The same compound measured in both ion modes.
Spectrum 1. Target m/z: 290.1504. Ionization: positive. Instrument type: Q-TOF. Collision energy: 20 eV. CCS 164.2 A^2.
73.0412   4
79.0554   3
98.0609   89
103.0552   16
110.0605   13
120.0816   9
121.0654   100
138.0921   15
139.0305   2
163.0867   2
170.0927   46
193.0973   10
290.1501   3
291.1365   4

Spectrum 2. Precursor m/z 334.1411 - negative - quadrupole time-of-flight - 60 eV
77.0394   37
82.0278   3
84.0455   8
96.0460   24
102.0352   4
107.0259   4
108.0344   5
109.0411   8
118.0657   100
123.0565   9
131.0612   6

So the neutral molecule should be 289.1431 from 290.1504 as [M+H]+, 289.1429 from 334.1411 as [M+HCOO]-.
1. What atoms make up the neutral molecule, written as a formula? C15H19N3O3
2. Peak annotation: from the [M+H]+ precursor, 170.0927 C7H12N3O2+; 138.0921 C8H12NO+; 121.0654 C8H9O+; 103.0552 C8H7+; 98.0609 C5H8NO+
3. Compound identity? 3-[(3,5-dimethyl-1,2-oxazol-4-yl)methyl]-1-(2-hydroxy-1-phenylethyl)urea
4. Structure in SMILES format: OCC(NC(=O)NCc1c(C)noc1C)c1ccccc1
